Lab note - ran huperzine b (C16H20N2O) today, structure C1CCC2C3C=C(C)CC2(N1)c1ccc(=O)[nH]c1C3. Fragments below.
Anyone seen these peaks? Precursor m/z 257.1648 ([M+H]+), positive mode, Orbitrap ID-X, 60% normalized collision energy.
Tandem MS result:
**S (above 30% of base peak)** 198.0915 [C13H12NO+] 146.0600 [C9H8NO+] 184.0758 [C12H10NO+] 158.0601 [C10H8NO+] 160.0758 [C10H10NO+] 240.1387 [C16H18NO+] 212.1072 [C14H14NO+]
**M (5-30%)** 172.0758 [C11H10NO+] 197.0836 [C13H11NO+] 183.0682 [C12H9NO+] 134.0601 180.0811 [C13H10N+]
